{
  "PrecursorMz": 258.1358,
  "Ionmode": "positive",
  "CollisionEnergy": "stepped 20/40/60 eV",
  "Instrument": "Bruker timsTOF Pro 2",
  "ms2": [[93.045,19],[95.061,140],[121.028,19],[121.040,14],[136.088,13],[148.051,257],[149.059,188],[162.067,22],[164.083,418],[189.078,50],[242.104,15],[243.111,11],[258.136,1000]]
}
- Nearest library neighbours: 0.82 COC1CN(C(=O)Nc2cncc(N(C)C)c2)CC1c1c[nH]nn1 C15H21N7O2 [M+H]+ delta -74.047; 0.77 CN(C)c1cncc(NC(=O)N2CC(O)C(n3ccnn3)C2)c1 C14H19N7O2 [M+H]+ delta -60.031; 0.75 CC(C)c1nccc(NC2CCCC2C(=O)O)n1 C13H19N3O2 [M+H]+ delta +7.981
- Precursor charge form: [M+H]+
- What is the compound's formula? C13H15N5O
- Assign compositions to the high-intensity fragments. 164.083 C8H10N3O+, 149.059 C7H7N3O+, 148.051 C7H6N3O+
- Give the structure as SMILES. c1(C(C)C)ncc(NC(=O)c2cnc(C)cn2)cn1
- Which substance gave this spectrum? 5-methyl-N-[2-(propan-2-yl)pyrimidin-5-yl]pyrazine-2-carboxamide
